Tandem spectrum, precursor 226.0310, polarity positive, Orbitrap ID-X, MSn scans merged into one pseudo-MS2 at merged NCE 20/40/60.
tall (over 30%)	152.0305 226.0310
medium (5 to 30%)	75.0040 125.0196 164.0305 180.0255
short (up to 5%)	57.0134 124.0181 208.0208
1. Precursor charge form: [M+H]+
2. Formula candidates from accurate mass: C10H5F2NO3 (-0.1 ppm), C7H10Cl2FN3 (+0.6 ppm), C13H4FNO2 (+5.0 ppm); 9 CHNOPSFCl formulas within 5 ppm
3. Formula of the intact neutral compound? C10H5F2NO3
4. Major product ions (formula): 208.0208 C10H4F2NO2+; 180.0255 C9H4F2NO+; 164.0305 C9H4F2N+; 152.0305 C8H4F2N+
5. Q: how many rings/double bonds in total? 8
6. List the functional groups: carboxylic acid; benzene ring; pyridine; aryl fluoride
7. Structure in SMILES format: O=c1c(C(=O)O)c[nH]c2cc(F)c(F)cc12
